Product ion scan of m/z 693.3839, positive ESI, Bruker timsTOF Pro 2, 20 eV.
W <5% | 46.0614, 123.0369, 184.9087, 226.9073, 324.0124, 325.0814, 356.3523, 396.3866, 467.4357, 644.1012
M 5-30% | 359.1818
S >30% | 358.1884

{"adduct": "[2M+Na]+", "formula": "C16H25N5O3", "smiles": "COC1CC(c2nc(C3CC3)n[nH]2)N(CC(=O)N2CCOCC2)C1", "name": "2-[(2S,4R)-2-(3-cyclopropyl-1H-1,2,4-triazol-5-yl)-4-methoxypyrrolidin-1-yl]-1-(morpholin-4-yl)ethan-1-one"}
